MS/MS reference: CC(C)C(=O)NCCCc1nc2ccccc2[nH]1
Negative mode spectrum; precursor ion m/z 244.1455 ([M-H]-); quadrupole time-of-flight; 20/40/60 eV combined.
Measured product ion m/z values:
86.061  0.17; 130.054  0.23; 143.061  0.08; 157.077  0.14; 174.104  1.00; 244.146  0.93
